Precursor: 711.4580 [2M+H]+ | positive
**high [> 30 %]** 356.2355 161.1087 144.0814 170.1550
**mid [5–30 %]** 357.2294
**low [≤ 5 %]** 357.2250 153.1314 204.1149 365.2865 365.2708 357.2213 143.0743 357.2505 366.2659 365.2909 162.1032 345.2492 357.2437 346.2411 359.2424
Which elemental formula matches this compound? C21H29N3O2
Fragmentation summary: 204.1149 C11H14N3O+; 170.1550 C10H20NO+; 161.1087 C10H13N2+; 144.0814 C10H10N+
Please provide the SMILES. O=C(NCCc1cccc2[nH]ccc12)NC1CCC2(CCOCC2)CC1
Instrument: Bruker timsTOF Pro 2
CE: 40 eV
CCS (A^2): 279.3
